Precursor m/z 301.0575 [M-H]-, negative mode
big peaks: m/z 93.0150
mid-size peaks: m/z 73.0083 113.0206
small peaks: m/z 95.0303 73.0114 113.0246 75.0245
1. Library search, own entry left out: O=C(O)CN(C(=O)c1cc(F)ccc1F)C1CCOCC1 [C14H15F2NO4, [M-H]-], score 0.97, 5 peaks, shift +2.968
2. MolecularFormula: C11H12F2N4O2S
3. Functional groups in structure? sulfonamide; benzene ring; aryl fluoride
4. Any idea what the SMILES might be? CCn1cnnc1CNS(=O)(=O)c1c(F)cccc1F
5. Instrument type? Bruker timsTOF Pro 2
6. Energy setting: 60 eV
7. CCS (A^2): 161.6
